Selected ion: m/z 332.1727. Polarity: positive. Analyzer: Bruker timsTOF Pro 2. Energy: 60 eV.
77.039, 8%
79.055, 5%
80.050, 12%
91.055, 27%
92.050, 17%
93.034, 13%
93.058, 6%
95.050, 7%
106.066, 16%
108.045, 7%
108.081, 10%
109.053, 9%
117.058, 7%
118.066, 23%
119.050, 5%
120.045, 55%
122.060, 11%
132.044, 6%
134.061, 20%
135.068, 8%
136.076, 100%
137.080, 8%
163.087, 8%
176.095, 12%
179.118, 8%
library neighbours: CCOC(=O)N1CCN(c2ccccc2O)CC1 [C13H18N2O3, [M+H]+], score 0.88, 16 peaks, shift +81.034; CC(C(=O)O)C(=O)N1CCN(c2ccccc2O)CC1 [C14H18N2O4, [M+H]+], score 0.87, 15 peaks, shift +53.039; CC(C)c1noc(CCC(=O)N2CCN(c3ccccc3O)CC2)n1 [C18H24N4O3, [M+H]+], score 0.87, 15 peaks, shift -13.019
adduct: [M+H]+
formula: C16H21N5O3
groups: phenol, aniline nitrogen, urea, benzene ring, piperazine
smiles: Cc1noc(CCNC(=O)N2CCN(c3ccccc3O)CC2)n1
